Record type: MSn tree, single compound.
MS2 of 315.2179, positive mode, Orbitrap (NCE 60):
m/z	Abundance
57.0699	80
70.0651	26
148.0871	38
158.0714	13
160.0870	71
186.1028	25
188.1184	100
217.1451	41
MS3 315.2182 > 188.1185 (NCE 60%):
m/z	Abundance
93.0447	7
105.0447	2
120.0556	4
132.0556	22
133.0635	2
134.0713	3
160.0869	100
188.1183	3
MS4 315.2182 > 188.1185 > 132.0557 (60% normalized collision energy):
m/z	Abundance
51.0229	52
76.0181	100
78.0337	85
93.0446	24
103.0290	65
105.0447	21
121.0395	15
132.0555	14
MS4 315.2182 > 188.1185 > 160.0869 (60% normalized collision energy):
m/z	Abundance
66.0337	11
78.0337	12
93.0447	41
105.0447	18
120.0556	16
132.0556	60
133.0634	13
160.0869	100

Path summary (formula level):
C18H27N4O+ -(C7H13NO)-> C11H14N3+ -(C4H8)-> C7H6N3+
C18H27N4O+ -(C7H13NO)-> C11H14N3+ -(C2H4)-> C9H10N3+
1. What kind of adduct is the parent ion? [M+H]+
2. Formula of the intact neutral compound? C18H26N4O
3. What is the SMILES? CCn1c(C2CCN(C(=O)CC(C)(C)C)C2)nc2cccnc21
4. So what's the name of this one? 1-(3-{3-ETHYL-3H-IMIDAZO[4,5-B]PYRIDIN-2-YL}PYRROLIDIN-1-YL)-3,3-DIMETHYLBUTAN-1-ONE
